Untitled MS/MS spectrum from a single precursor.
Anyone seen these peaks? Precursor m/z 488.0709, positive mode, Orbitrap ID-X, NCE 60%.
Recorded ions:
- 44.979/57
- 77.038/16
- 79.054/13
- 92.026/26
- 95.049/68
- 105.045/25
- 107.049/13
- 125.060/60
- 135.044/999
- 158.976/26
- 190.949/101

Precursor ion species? [M+H]+
Mass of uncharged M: 487.0637
Ion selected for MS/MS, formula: C22H20Cl2N5O2S+
Loss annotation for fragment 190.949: C15H15N5O2
Do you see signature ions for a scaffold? 135.044 = methylenedioxybenzyl or methoxybenzoyl
Which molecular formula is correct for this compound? C22H19Cl2N5O2S
Candidate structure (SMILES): c1cc(OC)ccc1C(=O)NCCc1nnc2ccc(SCc3ccc(Cl)cc3Cl)nn12
